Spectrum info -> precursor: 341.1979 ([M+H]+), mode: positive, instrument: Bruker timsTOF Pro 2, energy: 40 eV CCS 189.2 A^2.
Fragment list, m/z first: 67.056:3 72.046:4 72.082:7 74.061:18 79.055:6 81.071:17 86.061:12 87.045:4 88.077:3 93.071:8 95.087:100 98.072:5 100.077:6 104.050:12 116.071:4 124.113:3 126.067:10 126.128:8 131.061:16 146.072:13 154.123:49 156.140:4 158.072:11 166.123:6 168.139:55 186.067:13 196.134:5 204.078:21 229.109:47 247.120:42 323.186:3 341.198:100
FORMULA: C19H24N4O2
SMILES: c1(-c2ncn(CC(=O)N3CCOCC4(CCCC4)C3)n2)ccccc1
